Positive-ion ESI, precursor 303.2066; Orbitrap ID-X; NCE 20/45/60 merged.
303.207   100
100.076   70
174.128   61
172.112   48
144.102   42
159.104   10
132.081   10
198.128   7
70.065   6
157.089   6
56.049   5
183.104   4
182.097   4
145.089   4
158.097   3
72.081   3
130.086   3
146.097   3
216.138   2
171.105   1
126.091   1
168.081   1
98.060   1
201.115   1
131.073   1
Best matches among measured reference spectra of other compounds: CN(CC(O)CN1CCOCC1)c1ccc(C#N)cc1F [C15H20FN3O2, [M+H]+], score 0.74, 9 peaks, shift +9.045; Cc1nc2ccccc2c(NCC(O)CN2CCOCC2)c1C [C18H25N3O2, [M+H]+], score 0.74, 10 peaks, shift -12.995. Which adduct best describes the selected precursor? [M+H]+. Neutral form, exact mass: 302.1994. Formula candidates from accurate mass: C18H26N2O2 (-0.3 ppm), C8H24F2N8O2 (+1.0 ppm), C13H27ClN6 (+2.5 ppm), C11H26N8S (-2.6 ppm); 7 CHNOPSFCl formulas within 5 ppm. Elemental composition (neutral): C18H26N2O2. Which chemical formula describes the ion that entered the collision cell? C18H27N2O2+. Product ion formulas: 174.128 C12H16N+; 172.112 C12H14N+; 100.076 C5H10NO+. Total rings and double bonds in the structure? 7. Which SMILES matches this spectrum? Cc1ccc2c(c1)c(C)c(C)n2CC(O)CN1CCOCC1.
